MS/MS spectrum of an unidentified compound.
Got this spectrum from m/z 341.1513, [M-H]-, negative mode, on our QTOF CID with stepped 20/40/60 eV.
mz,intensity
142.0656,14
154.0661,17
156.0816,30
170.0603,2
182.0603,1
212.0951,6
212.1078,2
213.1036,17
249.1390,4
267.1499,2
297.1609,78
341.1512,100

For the [M-H]- case the neutral comes to 341.1513 + 1.0073 = 342.1586 Da.
We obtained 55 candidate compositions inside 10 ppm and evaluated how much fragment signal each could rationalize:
C19H22N2O4 +1.8 ppm, 100%
C9H20F2N8O4 +3.0 ppm, 97%
C13H23N6O3P +4.8 ppm, 100%
C10H27N6O3PS -5.0 ppm, 100%
C12H19FN8O3 +6.3 ppm, 100%
Equal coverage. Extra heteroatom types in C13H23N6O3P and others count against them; C19H22N2O4 stands (+1.8 ppm, RDBE 10).
Top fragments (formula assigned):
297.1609 C18H21N2O2-, loss of carbon dioxide (CO2)
213.1036 C13H13N2O-, loss of C6H8O3
156.0816 C11H10N-, loss of C8H11NO4
154.0661 C11H8N-, loss of C8H13NO4
142.0656 C10H8N-, loss of C9H13NO4
Candidate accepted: Cn1c(C(=O)N(CC(=O)O)C2CCOCC2)ccc1-c1ccccc1, C19H22N2O4.
